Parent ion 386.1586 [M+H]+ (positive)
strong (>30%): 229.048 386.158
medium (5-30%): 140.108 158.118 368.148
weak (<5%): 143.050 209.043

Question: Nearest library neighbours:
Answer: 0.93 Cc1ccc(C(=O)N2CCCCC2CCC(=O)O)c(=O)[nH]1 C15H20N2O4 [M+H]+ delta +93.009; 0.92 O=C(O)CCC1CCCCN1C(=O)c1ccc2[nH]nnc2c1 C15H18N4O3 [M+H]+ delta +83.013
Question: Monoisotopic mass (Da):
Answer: 385.1501
Question: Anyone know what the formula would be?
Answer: C19H22F3NO4
Question: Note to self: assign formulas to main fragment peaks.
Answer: 229.048 C11H8F3O2+; 158.118 C8H16NO2+; 140.108 C8H14NO+
Question: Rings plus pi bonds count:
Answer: 8
Question: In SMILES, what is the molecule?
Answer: O=C(O)CCC1CCCN(C(=O)C2CC2c2ccccc2OC(F)(F)F)C1
Question: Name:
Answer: 3-(1-{2-[2-(trifluoromethoxy)phenyl]cyclopropanecarbonyl}piperidin-3-yl)propanoic acid
Question: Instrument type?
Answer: Bruker timsTOF Pro 2
Question: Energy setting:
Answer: 20 eV
Question: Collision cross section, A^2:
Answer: 181.2
